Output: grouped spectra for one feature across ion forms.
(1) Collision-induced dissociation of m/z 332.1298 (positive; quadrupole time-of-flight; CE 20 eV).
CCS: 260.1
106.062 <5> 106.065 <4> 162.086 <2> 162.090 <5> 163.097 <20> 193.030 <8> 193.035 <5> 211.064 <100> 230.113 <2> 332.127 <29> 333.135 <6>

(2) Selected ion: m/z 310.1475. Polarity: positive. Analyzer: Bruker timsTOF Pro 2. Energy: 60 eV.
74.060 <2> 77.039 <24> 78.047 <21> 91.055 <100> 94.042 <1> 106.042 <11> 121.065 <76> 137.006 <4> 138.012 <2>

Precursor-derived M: 309.1406 from 332.1298 as [M+Na]+, 309.1402 from 310.1475 as [M+H]+.
Formula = C16H23NO3S
Fragments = from the [M+H]+ precursor, 121.065 C8H9O+; 106.042 C7H6O+; 91.055 C7H7+; 78.047 C6H6+; 77.039 C6H5+
Smiles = COc1cccc(CS(=O)C(C)C(=O)NC2CCCC2)c1
